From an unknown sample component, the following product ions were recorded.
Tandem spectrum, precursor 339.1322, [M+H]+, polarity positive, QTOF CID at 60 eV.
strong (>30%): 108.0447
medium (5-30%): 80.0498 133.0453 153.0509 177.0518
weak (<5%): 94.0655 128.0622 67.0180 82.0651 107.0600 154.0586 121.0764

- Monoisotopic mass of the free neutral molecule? 338.1242
- formula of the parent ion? C17H18F3N2O2+
- Which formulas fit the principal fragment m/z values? 153.0509 C9H7F2+, 133.0453 C9H6F+, 108.0447 C6H6NO+, 80.0498 C5H6N+
- Peak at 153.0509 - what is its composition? C9H7F2+
- Single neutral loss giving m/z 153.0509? C8H11FN2O2
- What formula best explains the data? C17H17F3N2O2
- Note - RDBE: 9
- Which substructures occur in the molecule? amide; alcohol; benzene ring; pyrrolidine; trifluoromethyl
- SMILES: Cc1[nH]ccc1C(=O)N1CC(O)CC1c1cccc(C(F)(F)F)c1
